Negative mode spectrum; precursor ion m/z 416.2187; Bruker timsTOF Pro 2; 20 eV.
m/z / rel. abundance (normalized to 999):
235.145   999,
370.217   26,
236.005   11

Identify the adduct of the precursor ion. [M+HCOO]-
Possible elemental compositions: C21H29N3O3 (-1.1 ppm), C12H31FN7O3P (-1.4 ppm), C16H32F3N3OS (-3.6 ppm), C14H34FN5OS2 (+4.4 ppm), C19H28F3N3O (+5.5 ppm); 42 CHNOPSFCl formulas within 10 ppm
Which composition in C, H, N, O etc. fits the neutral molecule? C21H29N3O3
Label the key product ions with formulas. 235.145 C13H19N2O2-
Annotated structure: C(C1CC1)N1CCC(NC(=O)C2CC(=O)N(c3ccccc3OC)C2)CC1
